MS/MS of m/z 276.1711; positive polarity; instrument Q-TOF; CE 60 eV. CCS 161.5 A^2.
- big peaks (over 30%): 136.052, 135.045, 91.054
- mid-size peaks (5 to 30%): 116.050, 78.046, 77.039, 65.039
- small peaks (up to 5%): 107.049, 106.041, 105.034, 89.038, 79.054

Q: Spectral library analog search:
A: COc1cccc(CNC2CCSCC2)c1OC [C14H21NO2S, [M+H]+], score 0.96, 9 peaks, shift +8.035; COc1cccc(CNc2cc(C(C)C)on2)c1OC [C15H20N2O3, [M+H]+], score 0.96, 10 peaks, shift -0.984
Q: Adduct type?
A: [M+H]+
Q: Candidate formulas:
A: C8H21N9S (-0.9 ppm), C15H21N3O2 (+1.6 ppm), C10H22ClN7 (+4.7 ppm), C14H26ClNO2 (-5.0 ppm); 8 CHNOPSFCl formulas within 10 ppm
Q: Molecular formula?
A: C15H21N3O2
Q: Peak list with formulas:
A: 135.045 C8H7O2+; 116.050 C8H6N+; 105.034 C7H5O+; 91.054 C7H7+; 89.038 C7H5+; 79.054 C6H7+; 78.046 C6H6+; 77.039 C6H5+
Q: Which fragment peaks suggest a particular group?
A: 91.054 = benzyl/tropylium; 77.039 = phenyl
Q: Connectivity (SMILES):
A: COc1cccc(CNC(C)Cn2cccn2)c1OC
Q: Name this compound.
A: [(2,3-dimethoxyphenyl)methyl][1-(1H-pyrazol-1-yl)propan-2-yl]amine
